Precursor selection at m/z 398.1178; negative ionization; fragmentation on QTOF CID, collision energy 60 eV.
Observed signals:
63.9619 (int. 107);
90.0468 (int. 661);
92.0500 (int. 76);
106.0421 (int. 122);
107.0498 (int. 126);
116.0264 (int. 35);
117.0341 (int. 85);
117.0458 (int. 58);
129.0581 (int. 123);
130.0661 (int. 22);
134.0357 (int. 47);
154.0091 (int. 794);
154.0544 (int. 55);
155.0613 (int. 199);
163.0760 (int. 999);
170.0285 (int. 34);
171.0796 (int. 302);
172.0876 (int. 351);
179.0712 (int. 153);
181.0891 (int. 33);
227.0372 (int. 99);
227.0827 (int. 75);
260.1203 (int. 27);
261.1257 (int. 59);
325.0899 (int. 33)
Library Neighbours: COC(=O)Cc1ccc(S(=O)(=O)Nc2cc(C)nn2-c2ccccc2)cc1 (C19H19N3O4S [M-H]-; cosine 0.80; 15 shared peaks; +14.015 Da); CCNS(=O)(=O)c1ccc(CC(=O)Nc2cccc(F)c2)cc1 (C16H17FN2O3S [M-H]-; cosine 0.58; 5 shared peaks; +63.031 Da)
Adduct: [M-H]-
Candidate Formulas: C19H23ClFNO5 (+0.5 ppm), C20H21N3O4S (-0.5 ppm), C14H20F3N3O7 (-0.6 ppm), C13H25ClF3NO7 (-5.2 ppm), C19H21F3NO3P (+9.9 ppm); 146 CHNOPSFCl formulas within 10 ppm
Formula: C20H21N3O4S
Smiles: S(=O)(=O)(Nc1cc(C)nn1-c1ccccc1)c1cccc(CC(=O)OCC)c1
